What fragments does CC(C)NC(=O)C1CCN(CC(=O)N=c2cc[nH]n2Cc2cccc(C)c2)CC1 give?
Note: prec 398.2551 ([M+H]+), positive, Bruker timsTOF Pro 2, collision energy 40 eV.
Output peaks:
339.1814	7	C19H23N4O2+
205.1086	16	C10H13N4O+
183.1499	100	C10H19N2O+
181.1343	9	C10H17N2O+
126.0918	17	C7H12NO+
124.0760	11	C7H10NO+
105.0702	47	C8H9+
96.0810	16	C6H10N+
CCS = 197.0
